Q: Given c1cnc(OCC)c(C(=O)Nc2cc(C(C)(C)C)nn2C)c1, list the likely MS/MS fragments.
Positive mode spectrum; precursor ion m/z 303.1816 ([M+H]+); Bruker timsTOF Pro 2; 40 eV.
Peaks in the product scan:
80.050:27[C5H6N+] 94.029:134[C5H4NO+] 98.072:192[C4H8N3+] 99.055:21 104.050:20[C7H6N+] 122.024:999[C6H4NO2+] 124.039:41[C6H6NO2+] 150.056:740[C8H8NO2+] 154.135:196[C8H16N3+] 155.119:22 180.114:26[C9H14N3O+] 201.079:21[C10H9N4O+] 219.088:64[C10H11N4O2+] 275.150:51[C14H19N4O2+]
CCS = 178.3
